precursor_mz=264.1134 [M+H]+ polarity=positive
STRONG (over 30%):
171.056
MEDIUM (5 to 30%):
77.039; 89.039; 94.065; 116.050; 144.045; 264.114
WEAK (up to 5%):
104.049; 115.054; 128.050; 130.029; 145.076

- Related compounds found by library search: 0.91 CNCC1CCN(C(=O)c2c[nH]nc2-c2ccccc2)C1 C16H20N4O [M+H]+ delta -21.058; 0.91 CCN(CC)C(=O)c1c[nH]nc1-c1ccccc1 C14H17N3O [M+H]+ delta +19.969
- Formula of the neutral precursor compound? C16H13N3O
- What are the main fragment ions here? 171.056 C10H7N2O+, 94.065 C6H8N+, 77.039 C6H5+
- Sum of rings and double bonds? 12
- Identify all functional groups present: amide; benzene ring; pyrazole
- Canonical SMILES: O=C(Nc1ccccc1)c1c[nH]nc1-c1ccccc1
- Which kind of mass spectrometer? Bruker timsTOF Pro 2
- Which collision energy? 20/40/60 eV combined
- CCS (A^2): 159.1
